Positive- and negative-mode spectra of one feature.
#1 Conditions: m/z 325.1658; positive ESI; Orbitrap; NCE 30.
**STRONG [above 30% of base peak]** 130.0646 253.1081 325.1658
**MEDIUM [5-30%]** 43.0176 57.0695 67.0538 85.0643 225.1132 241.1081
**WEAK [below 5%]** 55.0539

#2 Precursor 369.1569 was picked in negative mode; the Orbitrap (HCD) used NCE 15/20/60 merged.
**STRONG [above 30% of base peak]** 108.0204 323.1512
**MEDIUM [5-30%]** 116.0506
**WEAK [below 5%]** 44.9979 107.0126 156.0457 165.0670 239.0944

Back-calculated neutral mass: 324.1585 from 325.1658 as [M+H]+, 324.1587 from 369.1569 as [M+HCOO]-.
Empirical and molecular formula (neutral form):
C18H20N4O2
Which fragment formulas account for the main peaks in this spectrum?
from the [M+H]+ precursor, 253.1081 C14H13N4O+, 241.1081 C13H13N4O+, 130.0646 C9H8N+, 85.0643 C5H9O+, 67.0538 C5H7+
Proposed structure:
O=C(Cn1ccc2ccccc21)Nc1cnn(C2CCOCC2)c1
